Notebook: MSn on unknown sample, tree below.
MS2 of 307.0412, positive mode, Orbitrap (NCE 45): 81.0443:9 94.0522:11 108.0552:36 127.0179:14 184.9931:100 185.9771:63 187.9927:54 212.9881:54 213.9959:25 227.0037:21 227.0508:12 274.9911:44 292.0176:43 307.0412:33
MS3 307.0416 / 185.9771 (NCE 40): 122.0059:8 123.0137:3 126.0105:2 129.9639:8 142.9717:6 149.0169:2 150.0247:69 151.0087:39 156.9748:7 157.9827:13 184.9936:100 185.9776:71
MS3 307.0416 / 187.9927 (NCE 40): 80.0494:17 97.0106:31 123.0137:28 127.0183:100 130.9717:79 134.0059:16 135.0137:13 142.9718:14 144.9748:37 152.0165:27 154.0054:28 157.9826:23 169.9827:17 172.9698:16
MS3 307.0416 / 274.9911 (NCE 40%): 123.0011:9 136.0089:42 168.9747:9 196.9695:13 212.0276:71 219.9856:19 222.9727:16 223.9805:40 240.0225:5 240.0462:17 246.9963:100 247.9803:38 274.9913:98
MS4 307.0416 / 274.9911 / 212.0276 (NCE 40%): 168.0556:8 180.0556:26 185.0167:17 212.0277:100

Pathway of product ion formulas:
C13H12ClN4OS+, minus C6H7N3 gives C7H5ClNOS+
C13H12ClN4OS+, minus CH6N gives C12H6ClN3OS+
{"adduct": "[M+H]+", "formula": "C13H11ClN4OS", "smiles": "COc1ccc(Cl)c2sc(NCc3ncccn3)nc12"}
